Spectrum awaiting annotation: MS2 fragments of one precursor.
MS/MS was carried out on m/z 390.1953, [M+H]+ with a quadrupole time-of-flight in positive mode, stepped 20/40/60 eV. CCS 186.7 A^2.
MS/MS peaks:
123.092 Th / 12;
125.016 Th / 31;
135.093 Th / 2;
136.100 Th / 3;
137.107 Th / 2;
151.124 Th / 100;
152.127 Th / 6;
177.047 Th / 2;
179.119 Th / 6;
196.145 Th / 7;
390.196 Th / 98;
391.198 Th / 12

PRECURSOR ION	C21H29ClN3O2+
FRAGMENTS	196.145 C10H18N3O+, 179.119 C10H15N2O+, 151.124 C9H15N2+, 125.016 C7H6Cl+, 123.092 C7H11N2+
FORMULA	C21H28ClN3O2
SMILES	c1(CC(=O)NC2(Cc3ccc(Cl)cc3)CCOC2)c(CC)nn(C)c1CC
NAME	N-{3-[(4-chlorophenyl)methyl]oxolan-3-yl}-2-(3,5-diethyl-1-methyl-1H-pyrazol-4-yl)acetamide
